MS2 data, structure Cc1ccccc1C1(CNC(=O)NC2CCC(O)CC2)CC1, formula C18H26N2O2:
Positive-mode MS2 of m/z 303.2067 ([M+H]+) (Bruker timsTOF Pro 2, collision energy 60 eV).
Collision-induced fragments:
79.055[20] <C6H7+>
91.055[60] <C7H7+>
105.071[100] <C8H9+>
115.055[76] <C9H7+>
116.063[32] <C9H8+>
117.071[41] <C9H9+>
129.071[29] <C10H9+>
130.078[35] <C10H10+>
Ion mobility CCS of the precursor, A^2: 176.1
